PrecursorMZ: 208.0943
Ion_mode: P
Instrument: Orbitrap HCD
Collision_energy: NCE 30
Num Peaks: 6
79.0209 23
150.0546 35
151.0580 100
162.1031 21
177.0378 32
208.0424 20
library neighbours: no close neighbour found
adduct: [M+Na]+
formula: C9H15NO3
fragments: 150.0546 C8H8NO2+
smiles: O=C(O)CN1CCCCCCC1=O
name: 2-(2-oxoazocan-1-yl)acetic acid
